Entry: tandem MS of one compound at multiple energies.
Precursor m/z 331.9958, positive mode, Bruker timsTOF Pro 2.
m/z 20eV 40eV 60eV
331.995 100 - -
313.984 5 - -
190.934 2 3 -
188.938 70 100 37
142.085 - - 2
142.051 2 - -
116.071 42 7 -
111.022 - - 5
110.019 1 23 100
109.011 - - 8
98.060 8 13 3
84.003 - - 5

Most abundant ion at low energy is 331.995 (C12H15BrNO3S+); at high energy it is 110.019 (C6H6S+).
{"adduct": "[M+H]+", "fragments": "188.938 C6H6BrS+; 116.071 C5H10NO2+; 110.019 C6H6S+; 98.060 C5H8NO+", "formula": "C12H14BrNO3S", "smiles": "C1CC(C(=O)O)CN1C(=O)C(C)c1ccc(Br)s1", "name": "1-[2-(5-bromothiophen-2-yl)propanoyl]pyrrolidine-3-carboxylic acid"}
